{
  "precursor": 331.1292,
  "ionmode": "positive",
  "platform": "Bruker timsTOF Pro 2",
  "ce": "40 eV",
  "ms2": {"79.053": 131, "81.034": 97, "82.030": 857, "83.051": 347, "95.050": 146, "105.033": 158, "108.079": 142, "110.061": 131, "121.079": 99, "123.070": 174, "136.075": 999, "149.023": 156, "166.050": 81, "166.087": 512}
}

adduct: [M+H]+
formula: C17H18N2O5
smiles: Cc1cc(C2(NC(=O)c3cccc(C(=O)O)c3)CCOCC2)on1
